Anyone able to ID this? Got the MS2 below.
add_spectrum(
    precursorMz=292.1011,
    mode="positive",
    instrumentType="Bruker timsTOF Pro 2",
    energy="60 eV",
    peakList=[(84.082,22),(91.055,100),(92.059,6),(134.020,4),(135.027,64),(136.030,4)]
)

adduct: [M+H]+
precursor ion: C15H18NO3S+
fragments: 135.027 C8H7S+, 134.020 C8H6S+, 91.055 C7H7+, 84.082 C5H10N+
formula: C15H17NO3S
groups: carboxylic acid, amide, thioether, benzene ring, piperidine
smiles: O=C(O)C1CCCCN1C(=O)C1CSc2ccccc21
name: 1-(2,3-dihydro-1-benzothiophene-3-carbonyl)piperidine-2-carboxylic acid
